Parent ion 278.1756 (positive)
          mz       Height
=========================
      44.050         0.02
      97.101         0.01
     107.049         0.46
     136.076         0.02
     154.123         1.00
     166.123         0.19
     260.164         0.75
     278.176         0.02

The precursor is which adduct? [M+H]+. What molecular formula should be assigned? C16H23NO3. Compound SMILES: CN(Cc1ccc(O)cc1)C(=O)CC1(O)CCCCC1. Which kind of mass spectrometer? Orbitrap ID-X. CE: NCE 20%.
